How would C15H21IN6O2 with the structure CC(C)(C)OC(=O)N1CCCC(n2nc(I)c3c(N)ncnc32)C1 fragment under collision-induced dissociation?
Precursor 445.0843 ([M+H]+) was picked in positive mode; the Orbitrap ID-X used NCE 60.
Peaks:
strong (>30%): 84.0803 [C5H10N+] 261.9583 [C5H5IN5+]
medium (5-30%): 56.0491 [C3H6N+] 128.0700 [C6H10NO2+] 135.0534 [C5H5N5+]
